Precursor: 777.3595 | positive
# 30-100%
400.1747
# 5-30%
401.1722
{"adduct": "[2M+Na]+", "formula": "C21H23N5O2", "fragments": "400.1747 C21H23N5NaO2+", "instrument": "Bruker timsTOF Pro 2", "collision_energy": "40 eV", "ccs": "275.0"}
